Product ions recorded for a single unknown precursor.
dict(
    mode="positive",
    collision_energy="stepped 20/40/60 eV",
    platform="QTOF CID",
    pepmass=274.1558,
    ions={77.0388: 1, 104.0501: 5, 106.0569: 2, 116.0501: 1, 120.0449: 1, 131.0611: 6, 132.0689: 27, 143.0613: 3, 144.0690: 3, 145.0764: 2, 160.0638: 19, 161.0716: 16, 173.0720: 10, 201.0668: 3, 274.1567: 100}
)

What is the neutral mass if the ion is [M+H]+? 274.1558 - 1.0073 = 273.1485 Da.
Considering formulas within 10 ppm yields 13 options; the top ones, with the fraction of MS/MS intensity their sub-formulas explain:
C8H19N9S +0.4 ppm, 36%
C15H19N3O2 +2.9 ppm, 96%
C8H16FN9O +8.6 ppm, 87%
Peak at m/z 201.0668: consistent with C11H9N2O2+ from C15H19N3O2, impossible for C8H16FN9O.
C15H19N3O2 accounts for the largest share of fragment intensity and is selected (+2.9 ppm, RDBE 8).
Given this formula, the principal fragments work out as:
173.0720 C10H9N2O+, loss of C5H11NO
161.0716 C9H9N2O+, loss of C6H11NO
160.0638 C9H8N2O+, loss of C6H12NO
132.0689 C8H8N2+, loss of C7H12NO2
131.0611 C8H7N2+, loss of C7H13NO2
Annotation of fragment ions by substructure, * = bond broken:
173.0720 *COc1cccc(-n2ccnc2)c1
161.0716 *Oc1cccc(-n2ccnc2)c1
160.0638 *Oc1cccc(-n2ccnc2)c1
The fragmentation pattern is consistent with CCN(CC)C(=O)COc1cccc(-n2ccnc2)c1, formula C15H19N3O2.
